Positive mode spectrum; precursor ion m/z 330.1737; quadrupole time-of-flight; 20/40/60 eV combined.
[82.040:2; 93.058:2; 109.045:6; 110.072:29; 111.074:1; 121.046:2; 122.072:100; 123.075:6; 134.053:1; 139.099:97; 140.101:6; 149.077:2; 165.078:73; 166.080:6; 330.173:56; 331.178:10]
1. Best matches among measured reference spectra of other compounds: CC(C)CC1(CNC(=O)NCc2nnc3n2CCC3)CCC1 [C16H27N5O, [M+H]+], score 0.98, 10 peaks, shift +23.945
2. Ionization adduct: [M+H]+
3. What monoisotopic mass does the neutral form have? 329.1652
4. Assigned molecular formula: C17H20FN5O
5. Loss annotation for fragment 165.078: C10H12FN
6. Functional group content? urea; benzene ring; aryl fluoride
7. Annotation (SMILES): O=C(NCc1nnc2n1CCC2)NCC1(c2cccc(F)c2)CC1
